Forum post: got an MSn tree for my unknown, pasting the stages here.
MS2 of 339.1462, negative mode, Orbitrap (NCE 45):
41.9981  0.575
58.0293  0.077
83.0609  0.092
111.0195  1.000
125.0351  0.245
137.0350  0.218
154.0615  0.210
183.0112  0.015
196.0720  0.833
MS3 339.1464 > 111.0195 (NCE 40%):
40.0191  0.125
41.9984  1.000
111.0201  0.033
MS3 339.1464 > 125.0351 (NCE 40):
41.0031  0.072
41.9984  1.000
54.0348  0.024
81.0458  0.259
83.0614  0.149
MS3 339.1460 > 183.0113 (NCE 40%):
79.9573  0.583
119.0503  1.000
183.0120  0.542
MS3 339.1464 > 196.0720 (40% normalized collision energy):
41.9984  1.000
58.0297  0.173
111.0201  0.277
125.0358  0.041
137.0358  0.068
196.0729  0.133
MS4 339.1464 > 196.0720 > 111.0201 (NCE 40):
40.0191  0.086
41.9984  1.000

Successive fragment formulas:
C18H19N4O3- -(C14H16N2O)-> C4H3N2O2-
C18H19N4O3- -(C13H14N2O)-> C5H5N2O2-
C18H19N4O3- -(C10H9N)-> C8H10N3O3- -(C4H7NO)-> C4H3N2O2-
Question: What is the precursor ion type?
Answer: [M-H]-
Question: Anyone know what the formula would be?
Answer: C18H20N4O3
Question: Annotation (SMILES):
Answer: Cc1ccc2[nH]cc(CCC(=O)N3CCN4C(=O)NC(=O)C4C3)c2c1
